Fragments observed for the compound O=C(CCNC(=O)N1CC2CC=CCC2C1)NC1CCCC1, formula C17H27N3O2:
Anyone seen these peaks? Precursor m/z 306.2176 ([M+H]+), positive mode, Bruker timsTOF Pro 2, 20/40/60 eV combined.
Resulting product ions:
# ABUNDANT (> 30 %)
79.054 [C6H7+]	124.112 [C8H14N+]	150.092 [C9H12NO+]	183.113 [C9H15N2O2+]	221.129 [C12H17N2O2+]	306.218 [C17H28N3O2+]
# LESS ABUNDANT (5–30 %)
77.039 [C6H5+]	91.054 [C7H7+]	93.070 [C7H9+]	105.070 [C8H9+]	107.086 [C8H11+]	115.051 [C4H7N2O2+]
